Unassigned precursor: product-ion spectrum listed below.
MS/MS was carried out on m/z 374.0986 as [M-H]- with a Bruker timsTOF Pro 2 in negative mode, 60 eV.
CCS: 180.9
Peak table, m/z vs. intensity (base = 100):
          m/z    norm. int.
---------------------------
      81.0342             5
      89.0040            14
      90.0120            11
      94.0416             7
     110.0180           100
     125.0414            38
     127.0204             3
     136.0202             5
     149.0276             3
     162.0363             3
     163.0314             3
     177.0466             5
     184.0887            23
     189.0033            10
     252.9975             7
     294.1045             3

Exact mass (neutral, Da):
375.1053
What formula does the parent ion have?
C18H17FN3O3S-
Which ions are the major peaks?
189.0033 C7H6FO3S-; 125.0414 C7H6FO-; 94.0416 C4H4N3-
m/z 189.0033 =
C7H6FO3S-
Which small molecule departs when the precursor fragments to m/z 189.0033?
C11H11N3
Formula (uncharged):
C18H18FN3O3S
From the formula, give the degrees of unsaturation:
11
Which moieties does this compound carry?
methoxy; sulfonamide; benzene ring; pyrazole; aryl fluoride
Top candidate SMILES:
COc1cc(S(=O)(=O)Nc2ccnn2Cc2cccc(C)c2)ccc1F
